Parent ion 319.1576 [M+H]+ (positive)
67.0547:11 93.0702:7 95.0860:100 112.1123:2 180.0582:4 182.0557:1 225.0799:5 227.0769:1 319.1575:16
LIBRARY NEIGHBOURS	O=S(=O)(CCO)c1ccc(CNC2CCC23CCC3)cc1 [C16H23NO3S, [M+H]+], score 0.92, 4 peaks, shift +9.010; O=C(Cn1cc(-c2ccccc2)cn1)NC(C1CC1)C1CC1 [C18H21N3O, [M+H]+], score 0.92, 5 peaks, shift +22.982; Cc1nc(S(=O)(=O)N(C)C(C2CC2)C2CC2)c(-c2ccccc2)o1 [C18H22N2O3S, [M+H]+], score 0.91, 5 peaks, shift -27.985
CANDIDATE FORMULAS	C10H25Cl2FN6 (+0.5 ppm), C18H23ClN2O (+1.4 ppm), C11H20ClFN8 (+6.2 ppm), C11H17F3N8 (-7.9 ppm); 37 CHNOPSFCl formulas within 10 ppm
FORMULA	C18H23ClN2O
FRAGMENTS	225.0799 C11H14ClN2O+; 180.0582 C10H11ClN+; 95.0860 C7H11+; 93.0702 C7H9+; 67.0547 C5H7+
SMILES	O=C(CNC1(c2cccc(Cl)c2)CC1)NC(C1CC1)C1CC1
INSTRUMENT	Bruker timsTOF Pro 2
COLLISION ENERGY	20 eV
CCS	186.0
